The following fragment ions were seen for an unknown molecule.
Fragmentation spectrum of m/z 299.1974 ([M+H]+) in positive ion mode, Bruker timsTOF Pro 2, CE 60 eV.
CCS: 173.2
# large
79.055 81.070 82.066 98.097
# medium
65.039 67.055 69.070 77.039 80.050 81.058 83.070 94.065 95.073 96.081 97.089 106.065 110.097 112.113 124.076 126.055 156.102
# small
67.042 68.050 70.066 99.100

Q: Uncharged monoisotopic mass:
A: 298.1893
Q: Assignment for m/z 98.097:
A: C6H12N+
Q: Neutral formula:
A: C15H26N2O4
Q: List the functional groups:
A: ester; methoxy; urea; pyrrolidine
Q: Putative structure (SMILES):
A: COCC(NC(=O)N1CC(C)C(C)(C(=O)OC)C1)C1CC1
